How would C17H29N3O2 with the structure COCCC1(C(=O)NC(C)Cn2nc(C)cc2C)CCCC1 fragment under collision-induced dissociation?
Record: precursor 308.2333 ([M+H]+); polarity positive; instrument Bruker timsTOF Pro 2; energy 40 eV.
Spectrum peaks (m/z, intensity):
67.055:6 93.070:4 95.086:100 122.097:5 137.108:10 152.144:7 180.139:17 212.165:7
Collision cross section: 174.3
